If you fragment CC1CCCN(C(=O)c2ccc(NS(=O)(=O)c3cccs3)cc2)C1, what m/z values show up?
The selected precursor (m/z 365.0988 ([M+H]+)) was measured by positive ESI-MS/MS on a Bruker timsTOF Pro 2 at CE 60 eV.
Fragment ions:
High (> 30 %) | 120.045 [C7H6NO+], 119.037 [C7H5NO+], 91.042 [C6H5N+]
Mid (5–30 %) | 218.142 [C13H18N2O+], 146.957 [C4H3O2S2+], 98.990, 98.097 [C6H12N+], 90.034 [C6H4N+]
